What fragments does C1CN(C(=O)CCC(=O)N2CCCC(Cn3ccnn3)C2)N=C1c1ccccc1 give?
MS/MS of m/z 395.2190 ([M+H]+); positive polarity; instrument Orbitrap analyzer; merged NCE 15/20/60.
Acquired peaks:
#1 44.0495 <4%>
#2 55.0179 <2%>
#3 70.0650 <3%>
#4 81.0698 <8%>
#5 84.0443 <4%>
#6 95.0491 <7%>
#7 96.0807 <2%>
#8 98.0600 <4%>
#9 98.0963 <16%>
#10 110.0964 <3%>
#11 130.0651 <74%>
#12 138.0914 <5%>
#13 152.1070 <9%>
#14 229.0973 <67%>
#15 249.1347 <100%>
#16 395.2192 <3%>
